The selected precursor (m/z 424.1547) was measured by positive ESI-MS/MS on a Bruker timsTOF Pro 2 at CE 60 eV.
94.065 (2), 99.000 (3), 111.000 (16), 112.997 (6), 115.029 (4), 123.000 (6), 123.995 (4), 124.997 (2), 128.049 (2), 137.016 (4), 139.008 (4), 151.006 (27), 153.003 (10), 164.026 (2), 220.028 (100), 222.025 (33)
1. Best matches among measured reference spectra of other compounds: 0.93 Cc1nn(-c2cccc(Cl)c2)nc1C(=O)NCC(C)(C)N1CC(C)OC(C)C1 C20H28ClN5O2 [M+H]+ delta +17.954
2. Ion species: [M+H]+
3. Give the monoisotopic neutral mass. 423.1462
4. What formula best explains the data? C22H22ClN5O2
5. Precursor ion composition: C22H23ClN5O2+
6. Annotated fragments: 220.028 C10H7ClN3O+, 111.000 C6H4Cl+
7. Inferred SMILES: Cc1nn(-c2cccc(Cl)c2)nc1C(=O)N1CCC(C(=O)Nc2ccccc2)CC1
8. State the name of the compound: 1-[2-(3-chlorophenyl)-5-methyl-2H-1,2,3-triazole-4-carbonyl]-N-phenylpiperidine-4-carboxamide
